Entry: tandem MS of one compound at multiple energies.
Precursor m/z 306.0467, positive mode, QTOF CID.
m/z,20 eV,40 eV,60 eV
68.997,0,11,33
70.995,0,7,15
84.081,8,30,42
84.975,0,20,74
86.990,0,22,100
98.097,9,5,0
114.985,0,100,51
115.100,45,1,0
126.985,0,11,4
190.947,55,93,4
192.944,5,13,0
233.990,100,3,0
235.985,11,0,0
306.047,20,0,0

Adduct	[M+H]+
Formula	C11H15NO5S2
Smiles	CC1OCCN(S(=O)(=O)c2ccc(C(=O)O)s2)C1C
